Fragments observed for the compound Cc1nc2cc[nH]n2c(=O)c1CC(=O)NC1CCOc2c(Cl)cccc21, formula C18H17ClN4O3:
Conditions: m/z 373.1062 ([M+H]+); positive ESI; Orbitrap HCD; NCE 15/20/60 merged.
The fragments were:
**big peaks [>30%]** 139.030,162.066,167.026,190.061,207.088
**mid-size peaks [5-30%]** 103.054,132.057,134.060
